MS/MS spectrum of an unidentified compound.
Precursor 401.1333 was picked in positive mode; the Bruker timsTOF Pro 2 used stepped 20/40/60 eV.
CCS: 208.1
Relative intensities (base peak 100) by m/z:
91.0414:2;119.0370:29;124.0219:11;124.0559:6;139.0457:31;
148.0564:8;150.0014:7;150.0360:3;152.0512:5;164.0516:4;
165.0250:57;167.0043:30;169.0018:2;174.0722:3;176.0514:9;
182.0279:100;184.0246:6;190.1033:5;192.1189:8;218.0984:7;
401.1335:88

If [M+H]+ is correct, the neutral compound is 401.1333 - 1.0073 = 400.1260 Da.
Even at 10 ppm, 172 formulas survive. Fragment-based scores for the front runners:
C21H21FN2O3S +0.8 ppm, 100%
C14H21FN8OS2 -0.9 ppm, 100%
C13H17FN8O6 +1.3 ppm, 100%
While C21H21FN2O3S and C13H17FN8O6 explain an equal share of the peaks, the assignment goes to C21H21FN2O3S (+0.8 ppm, RDBE 12).
Subformula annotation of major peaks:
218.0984 C13H13FNO+, loss of C8H9NO2S
192.1189 C12H15FN+, loss of C9H7NO3S
176.0514 C10H7FNO+, loss of C11H15NO2S
148.0564 C9H7FN+, loss of C12H15NO3S
124.0559 C7H7FN+, loss of C14H15NO3S
124.0219 C6H6NS+, loss of C15H16FNO3
119.0370 C7H5NO+, loss of C14H17FNO2S
Assign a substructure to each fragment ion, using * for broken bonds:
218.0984 *C(=O)N1CC2(CCCC2)c2c(F)cccc21
192.1189 *N1CC2(CCCC2)c2c(F)cccc21
119.0370 *C(=O)Nc1ccc(*)cc1
This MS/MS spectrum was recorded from CS(=O)c1ccc(NC(=O)C(=O)N2CC3(CCCC3)c3c(F)cccc32)cc1, which has the formula C21H21FN2O3S.
